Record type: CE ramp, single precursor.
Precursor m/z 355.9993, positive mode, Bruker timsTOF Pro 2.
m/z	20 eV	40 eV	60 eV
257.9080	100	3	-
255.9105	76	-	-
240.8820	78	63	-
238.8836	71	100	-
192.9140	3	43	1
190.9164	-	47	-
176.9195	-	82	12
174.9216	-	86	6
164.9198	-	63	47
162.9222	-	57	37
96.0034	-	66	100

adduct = [M+H]+
fragments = 255.9105 C5H7BrNO2S2+, 238.8836 C5H4BrO2S2+, 174.9216 C5H4BrS+, 162.9222 C4H4BrS+, 96.0034 C5H4S+
formula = C11H18BrNO3S2
smiles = Cc1cc(S(=O)(=O)NC(CO)C(C)(C)C)sc1Br
